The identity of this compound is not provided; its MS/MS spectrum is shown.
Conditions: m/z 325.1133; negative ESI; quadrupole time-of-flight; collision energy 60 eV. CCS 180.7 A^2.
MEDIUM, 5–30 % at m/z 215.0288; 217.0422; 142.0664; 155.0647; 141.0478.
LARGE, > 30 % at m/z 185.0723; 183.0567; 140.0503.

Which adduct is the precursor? [M-H]-
Anyone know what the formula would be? C17H18N4OS
Deduced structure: n1cc(CCCSc2nc(=O)c(C)c(-c3ccccc3)[nH]2)c[nH]1
